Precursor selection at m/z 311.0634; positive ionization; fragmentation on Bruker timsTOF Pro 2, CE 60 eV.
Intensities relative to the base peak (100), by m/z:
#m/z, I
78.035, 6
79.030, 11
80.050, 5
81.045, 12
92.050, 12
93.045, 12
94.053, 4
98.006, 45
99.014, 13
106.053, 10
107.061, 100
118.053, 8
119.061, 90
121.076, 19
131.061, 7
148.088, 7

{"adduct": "[M+H]+", "formula": "C12H14N4O2S2", "name": "2-{1-[(2-methyl-1,3-thiazol-5-yl)sulfonyl]pyrrolidin-3-yl}pyrazine", "smiles": "Cc1ncc(S(=O)(=O)N2CCC(c3cnccn3)C2)s1"}
